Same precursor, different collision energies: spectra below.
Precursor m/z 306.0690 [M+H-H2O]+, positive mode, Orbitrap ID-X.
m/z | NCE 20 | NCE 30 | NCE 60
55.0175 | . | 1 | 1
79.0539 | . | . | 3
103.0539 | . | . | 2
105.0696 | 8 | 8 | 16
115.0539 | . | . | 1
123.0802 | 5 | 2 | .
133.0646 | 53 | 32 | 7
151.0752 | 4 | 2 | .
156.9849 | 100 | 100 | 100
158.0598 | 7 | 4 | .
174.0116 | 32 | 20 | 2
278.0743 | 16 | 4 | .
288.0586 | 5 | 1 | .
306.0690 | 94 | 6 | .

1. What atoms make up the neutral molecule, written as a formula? C16H15ClFNO3
2. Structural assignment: O=C(NCC1(O)CCCc2occc21)c1c(F)cccc1Cl
